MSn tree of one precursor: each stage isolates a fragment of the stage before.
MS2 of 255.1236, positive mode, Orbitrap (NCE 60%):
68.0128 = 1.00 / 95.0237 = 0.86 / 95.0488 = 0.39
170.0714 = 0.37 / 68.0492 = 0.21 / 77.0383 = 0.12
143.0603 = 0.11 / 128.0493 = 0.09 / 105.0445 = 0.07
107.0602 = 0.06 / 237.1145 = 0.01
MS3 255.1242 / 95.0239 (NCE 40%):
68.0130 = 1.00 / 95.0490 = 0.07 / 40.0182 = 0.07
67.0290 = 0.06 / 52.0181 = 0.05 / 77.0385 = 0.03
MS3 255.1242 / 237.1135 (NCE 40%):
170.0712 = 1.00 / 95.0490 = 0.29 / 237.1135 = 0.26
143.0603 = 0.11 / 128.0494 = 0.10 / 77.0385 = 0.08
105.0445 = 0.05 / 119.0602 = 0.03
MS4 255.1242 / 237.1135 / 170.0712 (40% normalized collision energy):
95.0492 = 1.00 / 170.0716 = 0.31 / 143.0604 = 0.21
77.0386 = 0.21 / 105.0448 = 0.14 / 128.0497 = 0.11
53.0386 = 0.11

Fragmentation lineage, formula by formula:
C14H15N4O+, minus H2O gives C14H13N4+, minus C4H5N gives C10H8N3+
- Identify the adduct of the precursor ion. [M+H]+
- Assigned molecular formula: C14H14N4O
- Resolved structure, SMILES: Nc1nc(C2CC2)ncc1C(=O)Nc1ccccc1
